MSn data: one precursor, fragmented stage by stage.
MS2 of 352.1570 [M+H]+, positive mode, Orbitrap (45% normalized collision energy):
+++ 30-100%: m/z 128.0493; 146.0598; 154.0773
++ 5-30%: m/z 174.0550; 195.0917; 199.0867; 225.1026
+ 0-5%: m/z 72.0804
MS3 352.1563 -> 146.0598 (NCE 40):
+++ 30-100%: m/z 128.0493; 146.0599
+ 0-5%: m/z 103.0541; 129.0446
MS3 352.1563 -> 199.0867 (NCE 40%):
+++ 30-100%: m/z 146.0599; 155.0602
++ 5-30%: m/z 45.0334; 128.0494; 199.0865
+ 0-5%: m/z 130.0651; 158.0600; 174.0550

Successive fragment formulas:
C19H19FN5O+ -(C7H8FN3)-> C12H11N2O+
Which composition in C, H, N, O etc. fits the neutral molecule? C19H18FN5O. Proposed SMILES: Cc1ncnc(N2CCN(C(=O)c3nccc4ccccc34)CC2)c1F.
